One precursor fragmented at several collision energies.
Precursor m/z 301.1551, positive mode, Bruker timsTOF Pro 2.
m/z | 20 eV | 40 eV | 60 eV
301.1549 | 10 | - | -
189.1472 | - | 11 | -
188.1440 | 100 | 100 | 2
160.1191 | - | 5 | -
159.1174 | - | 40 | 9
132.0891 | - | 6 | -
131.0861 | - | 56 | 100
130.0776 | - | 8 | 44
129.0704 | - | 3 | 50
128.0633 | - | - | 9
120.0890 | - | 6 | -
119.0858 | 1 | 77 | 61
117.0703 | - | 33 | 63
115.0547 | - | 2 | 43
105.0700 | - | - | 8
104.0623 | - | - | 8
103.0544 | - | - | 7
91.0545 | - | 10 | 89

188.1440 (C13H18N+) dominates at low energy and 131.0861 (C10H11+) at high energy.
Ionization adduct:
[M+H]+
Annotate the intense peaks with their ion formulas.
188.1440 C13H18N+; 159.1174 C12H15+; 131.0861 C10H11+; 130.0776 C10H10+; 129.0704 C10H9+; 119.0858 C9H11+; 117.0703 C9H9+; 115.0547 C9H7+
Formula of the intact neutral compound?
C17H20N2O3
Name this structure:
2-{[3-(4-ethylphenyl)pyrrolidin-1-yl]methyl}-1,3-oxazole-4-carboxylic acid
Structure, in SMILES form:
CCc1ccc(C2CCN(Cc3nc(C(=O)O)co3)C2)cc1
